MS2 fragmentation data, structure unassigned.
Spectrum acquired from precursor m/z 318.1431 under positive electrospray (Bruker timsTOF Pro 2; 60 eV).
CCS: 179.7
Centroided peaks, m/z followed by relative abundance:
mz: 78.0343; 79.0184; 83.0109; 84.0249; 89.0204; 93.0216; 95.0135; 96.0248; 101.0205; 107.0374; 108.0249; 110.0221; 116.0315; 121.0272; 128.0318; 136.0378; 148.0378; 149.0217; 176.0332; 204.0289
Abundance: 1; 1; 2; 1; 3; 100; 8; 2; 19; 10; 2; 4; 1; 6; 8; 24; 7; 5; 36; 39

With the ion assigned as [M+H]+, the free molecule has mass 318.1431 - 1.0073 = 317.1358.
40 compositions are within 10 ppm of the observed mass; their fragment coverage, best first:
C9H16FN9O3 -0.6 ppm, 100%
C14H18F3N3O2 +2.2 ppm, 100%
C10H20N7O3P -2.2 ppm, 98%
The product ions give C14H18F3N3O2 and C9H16FN9O3 the same support; formula: C14H18F3N3O2 (+2.2 ppm, RDBE 6).
Annotated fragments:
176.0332 C7H5F3NO+, loss of C7H14N2O
148.0378 C6H5F3N+, loss of C8H14N2O2
121.0272 C7H5O2+, loss of C7H14F3N3
101.0205 C2H4F3O+, loss of C12H15N3O
Interpreted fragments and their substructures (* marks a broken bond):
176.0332 *c1ccc(OCC(F)(F)F)nc1
101.0205 *OCC(F)(F)F
The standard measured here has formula C14H18F3N3O2 and structure CC1CN(C(=O)c2ccc(OCC(F)(F)F)nc2)CC(C)N1.
Stereochemistry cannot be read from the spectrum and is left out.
